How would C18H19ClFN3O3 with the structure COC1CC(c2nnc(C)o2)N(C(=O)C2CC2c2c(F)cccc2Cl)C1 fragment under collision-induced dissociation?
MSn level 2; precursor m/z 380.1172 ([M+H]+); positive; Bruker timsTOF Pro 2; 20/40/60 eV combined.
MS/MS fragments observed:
over 30%: [197.017, 134.053, 380.118, 100.076, 296.085, 133.046]
5 to 30%: [143.007, 162.049, 169.022, 184.109]
up to 5%: [281.050, 68.051, 149.016, 161.040]
Collision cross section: 183.1
